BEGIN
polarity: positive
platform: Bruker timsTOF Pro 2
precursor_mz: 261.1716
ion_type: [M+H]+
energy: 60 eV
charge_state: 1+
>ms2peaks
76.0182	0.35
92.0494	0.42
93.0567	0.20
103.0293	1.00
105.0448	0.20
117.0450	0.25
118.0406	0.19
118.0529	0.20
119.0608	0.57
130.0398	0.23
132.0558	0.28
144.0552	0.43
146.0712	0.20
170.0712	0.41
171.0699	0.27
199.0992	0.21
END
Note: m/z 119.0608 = C7H7N2+
Molecular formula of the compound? C14H20N4O
What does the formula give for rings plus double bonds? 7
What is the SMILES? CC(O)CN1CCN(c2ccc(C#N)nc2)C(C)C1
